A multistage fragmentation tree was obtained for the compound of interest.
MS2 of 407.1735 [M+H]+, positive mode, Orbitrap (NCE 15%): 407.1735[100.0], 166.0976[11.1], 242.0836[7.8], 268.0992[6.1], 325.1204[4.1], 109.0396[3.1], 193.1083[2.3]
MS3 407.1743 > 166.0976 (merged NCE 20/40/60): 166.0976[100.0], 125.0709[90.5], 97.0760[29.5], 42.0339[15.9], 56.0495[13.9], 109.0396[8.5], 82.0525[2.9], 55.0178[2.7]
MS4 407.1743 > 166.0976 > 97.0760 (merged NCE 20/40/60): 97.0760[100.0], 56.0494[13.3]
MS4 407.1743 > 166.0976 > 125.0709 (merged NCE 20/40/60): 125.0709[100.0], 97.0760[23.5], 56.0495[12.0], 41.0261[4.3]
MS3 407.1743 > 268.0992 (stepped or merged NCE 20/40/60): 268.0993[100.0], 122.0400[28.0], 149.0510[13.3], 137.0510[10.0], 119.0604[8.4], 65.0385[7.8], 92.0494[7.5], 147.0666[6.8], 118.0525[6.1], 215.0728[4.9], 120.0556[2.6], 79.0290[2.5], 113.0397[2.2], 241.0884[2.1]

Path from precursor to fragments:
C20H20FN8O+ -(C12H8FN5)-> C8H12N3O+ -(C3H3NO)-> C5H9N2+
C20H20FN8O+ -(C12H8FN5)-> C8H12N3O+ -(C2H3N)-> C6H9N2O+
C20H20FN8O+ -(C6H9N3O)-> C14H11FN5+
Chemical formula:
C20H19FN8O
Please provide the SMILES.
CN(C(=O)c1ccn(C)n1)C1CN(c2ccc3nnc(-c4cccc(F)c4)n3n2)C1
